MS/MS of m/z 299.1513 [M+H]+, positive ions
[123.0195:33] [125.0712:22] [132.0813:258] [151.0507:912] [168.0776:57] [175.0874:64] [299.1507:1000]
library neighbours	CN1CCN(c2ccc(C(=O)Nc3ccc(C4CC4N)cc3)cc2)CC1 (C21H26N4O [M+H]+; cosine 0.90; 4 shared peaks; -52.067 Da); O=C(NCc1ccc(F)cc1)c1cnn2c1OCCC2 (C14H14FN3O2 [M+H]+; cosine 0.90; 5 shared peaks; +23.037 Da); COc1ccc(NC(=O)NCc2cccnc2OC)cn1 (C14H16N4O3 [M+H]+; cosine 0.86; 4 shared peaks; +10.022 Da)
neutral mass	298.1430
formula	C16H18N4O2
rdbe	10
smiles	O=C(NC1CCCc2cccnc21)c1cnn2c1OCCC2
instrument	Bruker timsTOF Pro 2
collision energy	20 eV
ccs	169.7
